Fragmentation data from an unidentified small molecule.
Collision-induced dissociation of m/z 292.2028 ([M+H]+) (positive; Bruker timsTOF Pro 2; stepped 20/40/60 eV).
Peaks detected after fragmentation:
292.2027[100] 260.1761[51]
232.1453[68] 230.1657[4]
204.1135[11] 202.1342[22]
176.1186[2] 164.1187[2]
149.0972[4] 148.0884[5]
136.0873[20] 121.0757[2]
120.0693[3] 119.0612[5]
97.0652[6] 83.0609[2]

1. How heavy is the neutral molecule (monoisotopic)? 291.1947
2. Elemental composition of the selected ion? C16H26N3O2+
3. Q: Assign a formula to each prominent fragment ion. 260.1761 C15H22N3O+, 232.1453 C13H18N3O+, 202.1342 C12H16N3+
4. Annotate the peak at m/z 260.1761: C15H22N3O+
5. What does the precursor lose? CH4O (methanol) to 260.1761
6. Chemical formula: C16H25N3O2
7. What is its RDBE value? 6
8. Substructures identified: methoxy, pyrimidine
9. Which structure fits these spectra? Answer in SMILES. COC1(CNc2cc(C)nc(C3CCC3)n2)CCOCC1
